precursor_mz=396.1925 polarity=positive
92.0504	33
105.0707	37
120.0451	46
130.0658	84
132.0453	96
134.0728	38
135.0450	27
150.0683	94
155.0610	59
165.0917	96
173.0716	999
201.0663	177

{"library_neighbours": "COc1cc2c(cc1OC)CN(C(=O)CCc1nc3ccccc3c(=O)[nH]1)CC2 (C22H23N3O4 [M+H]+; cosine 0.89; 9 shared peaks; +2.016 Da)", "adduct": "[M+H]+", "candidate_formulas": "C22H25N3O4 (+1.8 ppm), C18H32F2NO2PS (-1.8 ppm), C20H30NO5P (-2.4 ppm), C15H27F6N3S (+5.7 ppm), C18H27FN5O2P (-8.6 ppm); 83 CHNOPSFCl formulas within 10 ppm", "formula": "C22H25N3O4", "fragments": "201.0663 C11H9N2O2+; 173.0716 C10H9N2O+; 165.0917 C10H13O2+; 155.0610 C10H7N2+; 130.0658 C9H8N+; 105.0707 C8H9+; 92.0504 C6H6N+", "groups": "amide; methoxy; benzene ring; pyrimidine", "smiles": "COc1ccc(CCN(C)C(=O)CCc2nc3ccccc3c(=O)[nH]2)cc1OC", "instrument": "Bruker timsTOF Pro 2", "collision_energy": "60 eV", "ccs": "181.6"}
